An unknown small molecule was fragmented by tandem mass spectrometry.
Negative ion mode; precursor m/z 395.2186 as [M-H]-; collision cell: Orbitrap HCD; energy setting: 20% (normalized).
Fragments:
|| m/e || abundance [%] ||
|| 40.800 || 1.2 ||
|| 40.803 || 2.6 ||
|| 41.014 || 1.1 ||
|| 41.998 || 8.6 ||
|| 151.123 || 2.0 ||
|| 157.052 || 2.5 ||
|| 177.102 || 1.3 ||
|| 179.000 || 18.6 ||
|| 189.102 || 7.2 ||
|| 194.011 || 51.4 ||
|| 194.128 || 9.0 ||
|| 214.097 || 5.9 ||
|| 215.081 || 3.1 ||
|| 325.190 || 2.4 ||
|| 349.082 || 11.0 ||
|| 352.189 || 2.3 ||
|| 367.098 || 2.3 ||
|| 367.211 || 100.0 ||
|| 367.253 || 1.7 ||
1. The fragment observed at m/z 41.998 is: CNO-
2. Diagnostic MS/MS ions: 41.998 = cyanate
3. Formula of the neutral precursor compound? C21H28N6O2
4. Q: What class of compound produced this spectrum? Indoles and derivatives / Indoles
5. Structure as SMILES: C1CCCCC1(CC(=O)NCCc1c[nH]c2ccc(OC)cc12)Cn1cnnn1
